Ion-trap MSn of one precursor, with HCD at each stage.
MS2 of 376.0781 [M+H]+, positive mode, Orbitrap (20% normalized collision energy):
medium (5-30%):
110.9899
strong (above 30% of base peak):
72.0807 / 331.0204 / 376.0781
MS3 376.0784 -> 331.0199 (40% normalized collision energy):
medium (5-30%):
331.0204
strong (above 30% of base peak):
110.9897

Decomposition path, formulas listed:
C17H18N3O3S2+ -(C2H7N)-> C15H11N2O3S2+
Question: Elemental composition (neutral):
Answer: C17H17N3O3S2
Question: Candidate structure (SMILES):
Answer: CN(C)CCN(C(=O)c1cccs1)c1nc2cc3c(cc2s1)OCO3
